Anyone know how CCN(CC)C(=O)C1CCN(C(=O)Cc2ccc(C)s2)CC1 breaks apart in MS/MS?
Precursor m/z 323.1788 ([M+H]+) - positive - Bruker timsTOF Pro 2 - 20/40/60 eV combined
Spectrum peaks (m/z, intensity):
```
74.097 [0.26],
77.039 [0.09],
78.046 [0.06],
84.081 [0.29],
111.027 [0.94],
112.076 [0.87],
139.022 [0.11],
185.166 [0.32],
222.095 [0.08],
250.090 [0.06],
305.169 [0.11],
323.179 [1.00]
```
CCS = 177.8
